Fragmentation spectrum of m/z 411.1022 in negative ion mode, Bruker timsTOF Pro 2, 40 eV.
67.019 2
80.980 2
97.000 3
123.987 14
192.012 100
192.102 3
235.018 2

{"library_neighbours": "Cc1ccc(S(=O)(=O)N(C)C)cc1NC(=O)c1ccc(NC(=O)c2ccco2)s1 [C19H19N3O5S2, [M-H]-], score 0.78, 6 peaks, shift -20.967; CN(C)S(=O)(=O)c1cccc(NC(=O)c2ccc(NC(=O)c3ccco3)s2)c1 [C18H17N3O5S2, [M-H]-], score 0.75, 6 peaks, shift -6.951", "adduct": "[M-H]-", "candidate_formulas": "C21H20N2O5S (+0.4 ppm), C19H22F2N2O2S2 (+1.0 ppm), C12H25ClF3N4O2PS (+4.4 ppm), C17H21F5N2S2 (+6.9 ppm); 230 CHNOPSFCl formulas within 10 ppm", "formula": "C21H20N2O5S", "fragments": "192.102 C11H14NO2-, 192.012 C9H6NO2S-, 123.987 C5H2NOS-, 97.000 C4H3NS-", "groups": "carboxylic acid, amide, benzene ring, furan, thiophene", "smiles": "Cc1ccc(CC(CNC(=O)c2ccc(NC(=O)c3ccco3)s2)C(=O)O)cc1"}
